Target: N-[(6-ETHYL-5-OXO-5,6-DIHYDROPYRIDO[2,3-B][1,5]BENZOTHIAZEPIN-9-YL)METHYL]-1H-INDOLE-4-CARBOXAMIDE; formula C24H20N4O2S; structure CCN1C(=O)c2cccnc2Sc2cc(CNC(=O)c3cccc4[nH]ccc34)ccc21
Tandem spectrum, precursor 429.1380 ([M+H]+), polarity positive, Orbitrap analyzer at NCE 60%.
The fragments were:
Moderate [5–30 %] | 241.0431 [C13H9N2OS+], 269.0745 [C15H13N2OS+], 226.0323 [C13H8NOS+], 213.0483 [C12H9N2S+], 229.0432 [C12H9N2OS+], 199.0212
Major [> 30 %] | 198.0372 [C12H8NS+], 144.0443 [C9H6NO+]
